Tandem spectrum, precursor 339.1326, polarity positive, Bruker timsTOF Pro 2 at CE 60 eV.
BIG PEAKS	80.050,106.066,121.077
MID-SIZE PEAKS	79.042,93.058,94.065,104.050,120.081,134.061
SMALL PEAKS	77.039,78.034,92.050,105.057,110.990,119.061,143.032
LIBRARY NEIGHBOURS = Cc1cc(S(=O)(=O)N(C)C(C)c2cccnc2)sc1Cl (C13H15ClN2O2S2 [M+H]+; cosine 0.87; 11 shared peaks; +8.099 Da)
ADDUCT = [M+H]+
NEUTRAL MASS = 338.1242
CANDIDATE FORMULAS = C17H17F3N2O2 (+3.3 ppm), C12H18N8O2S (-6.0 ppm), C16H25ClF2OS (-8.7 ppm); 69 CHNOPSFCl formulas within 10 ppm
FORMULA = C17H17F3N2O2
FRAGMENTS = 104.050 C7H6N+, 94.065 C6H8N+, 92.050 C6H6N+, 80.050 C5H6N+, 79.042 C5H5N+
RDBE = 9
GROUPS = amide; benzene ring; pyridine; trifluoromethyl
SMILES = CC(Oc1ccccc1C(F)(F)F)C(=O)N(C)Cc1ccncc1
